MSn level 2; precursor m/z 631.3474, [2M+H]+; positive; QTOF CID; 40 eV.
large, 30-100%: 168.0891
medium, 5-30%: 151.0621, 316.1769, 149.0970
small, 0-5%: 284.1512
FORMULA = C16H21N5O2
SMILES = COCC(C)(NC(=O)c1nc2n(n1)CCCN2)c1ccccc1
